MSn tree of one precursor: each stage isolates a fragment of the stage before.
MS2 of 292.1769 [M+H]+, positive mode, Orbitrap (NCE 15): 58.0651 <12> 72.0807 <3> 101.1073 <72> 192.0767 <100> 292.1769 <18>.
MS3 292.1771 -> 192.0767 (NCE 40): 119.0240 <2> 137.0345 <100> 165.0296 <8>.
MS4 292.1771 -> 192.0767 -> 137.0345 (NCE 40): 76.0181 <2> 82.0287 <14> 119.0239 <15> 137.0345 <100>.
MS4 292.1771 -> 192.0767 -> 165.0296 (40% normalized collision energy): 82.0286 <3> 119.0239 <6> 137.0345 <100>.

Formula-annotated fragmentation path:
C14H22N5O2+ -(C5H12N2)-> C9H10N3O2+ -(C3H5N)-> C6H5N2O2+
Q: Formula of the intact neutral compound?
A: C14H21N5O2
Q: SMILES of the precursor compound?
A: CN(C)C(=O)c1cc(NC(=O)N2CC(N(C)C)C2)ccn1
